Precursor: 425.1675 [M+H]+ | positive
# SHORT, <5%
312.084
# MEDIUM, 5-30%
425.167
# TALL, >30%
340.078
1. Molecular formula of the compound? C19H28N4O3S2
2. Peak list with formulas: 340.078 C14H18N3O3S2+
3. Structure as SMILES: C1CCCCN1C(=O)Cn1cc(S(=O)(=O)N(C)CCC)cc1-c1nc(C)cs1
4. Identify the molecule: N-METHYL-5-(4-METHYL-1,3-THIAZOL-2-YL)-1-[2-OXO-2-(PIPERIDIN-1-YL)ETHYL]-N-PROPYL-1H-PYRROLE-3-SULFONAMIDE
5. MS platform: Orbitrap ID-X
6. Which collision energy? NCE 15
